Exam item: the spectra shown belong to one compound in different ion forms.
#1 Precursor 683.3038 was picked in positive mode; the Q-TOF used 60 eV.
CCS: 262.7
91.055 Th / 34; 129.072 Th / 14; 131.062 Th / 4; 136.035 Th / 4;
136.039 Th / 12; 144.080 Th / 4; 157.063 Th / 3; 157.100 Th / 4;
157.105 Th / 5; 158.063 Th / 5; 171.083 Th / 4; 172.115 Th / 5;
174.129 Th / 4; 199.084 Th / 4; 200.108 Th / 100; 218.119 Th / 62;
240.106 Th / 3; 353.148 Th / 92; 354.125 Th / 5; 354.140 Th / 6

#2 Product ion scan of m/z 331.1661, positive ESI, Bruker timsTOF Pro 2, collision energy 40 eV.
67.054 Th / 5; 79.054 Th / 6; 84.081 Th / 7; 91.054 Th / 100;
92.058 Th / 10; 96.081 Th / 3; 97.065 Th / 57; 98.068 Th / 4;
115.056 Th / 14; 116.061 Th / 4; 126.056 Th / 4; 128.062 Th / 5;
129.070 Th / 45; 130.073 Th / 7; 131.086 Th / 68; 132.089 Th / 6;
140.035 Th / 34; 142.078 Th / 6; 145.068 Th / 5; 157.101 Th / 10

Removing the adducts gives 330.1573 from 683.3038 as [2M+Na]+, 330.1588 from 331.1661 as [M+H]+.
- Best-fit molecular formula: C18H22N2O4
- Fragmentation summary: from the [2M+Na]+ precursor, 172.115 C12H14N+, 158.063 C10H8NO+, 91.055 C7H7+
- Which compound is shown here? {2-benzyl-1-[5-(methoxymethyl)-1,2-oxazole-3-carbonyl]pyrrolidin-2-yl}methanol
- Which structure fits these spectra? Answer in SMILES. COCc1cc(C(=O)N2CCCC2(CO)Cc2ccccc2)no1
